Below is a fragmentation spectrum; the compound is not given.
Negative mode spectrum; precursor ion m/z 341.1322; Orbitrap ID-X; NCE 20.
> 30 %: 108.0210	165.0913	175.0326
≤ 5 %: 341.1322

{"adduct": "[M-H]-", "neutral_mass": "342.1402", "precursor_ion": "C19H21N2O2S-", "formula": "C19H22N2O2S", "rdbe": "10", "name": "4-(2-benzimidazol-2-ylthioethoxy)-1-(methylpropoxy)benzene", "smiles": "CCC(C)Oc1ccc(OCCSc2nc3ccccc3[nH]2)cc1"}
